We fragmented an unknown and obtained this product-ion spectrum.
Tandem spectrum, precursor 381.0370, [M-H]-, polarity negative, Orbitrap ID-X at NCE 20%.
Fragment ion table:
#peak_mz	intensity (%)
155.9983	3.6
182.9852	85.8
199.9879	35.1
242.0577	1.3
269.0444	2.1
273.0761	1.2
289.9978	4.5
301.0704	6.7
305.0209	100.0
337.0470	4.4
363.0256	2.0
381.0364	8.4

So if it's [M-H]-, the molecule itself is 381.0370 + 1.0073 = 382.0443 Da.
Searched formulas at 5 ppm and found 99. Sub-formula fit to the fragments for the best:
C11H16ClN4O7P -0.6 ppm, 100%
C10H12ClFN6O7 +0.7 ppm, 100%
C12H16Cl2N4O6 -1.1 ppm, 100%
C17H15ClO8 -3.3 ppm, 100%
Candidate C17H15ClO8 preferred (-3.3 ppm, RDBE 10); candidates such as C12H16Cl2N4O6 achieve the same coverage only with more heteroatom kinds.
Explained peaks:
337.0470 C16H14ClO6-, loss of carbon dioxide (CO2)
305.0209 C15H10ClO5-, loss of C2H4O3
301.0704 C16H13O6-, loss of CHClO2
289.9978 C14H7ClO5-, loss of C3H7O3
199.9879 C8H5ClO4-, loss of C9H9O4
182.9852 C8H4ClO3-, loss of C9H10O5
155.9983 C7H5ClO2-, loss of C10H9O6
Parts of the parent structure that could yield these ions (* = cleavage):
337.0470 *c1c(O)cc(C)c(Cl)c1Oc1c(OC)cc(O)cc1C(=O)OC
301.0704 *c1c(C)cc(O)c(*)c1Oc1c(OC)cc(O)cc1C(=O)OC
289.9978 *c1cc(O)cc(*)c1Oc1c(Cl)c(C)cc(O)c1C(=O)O
199.9879 *Oc1c(Cl)c(C)cc(O)c1C(=O)O
Formula C17H15ClO8 - structure COC(=O)c1cc(O)cc(OC)c1Oc1c(Cl)c(C)cc(O)c1C(=O)O.
Class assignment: Benzenoids > Benzene and substituted derivatives > Diphenylethers
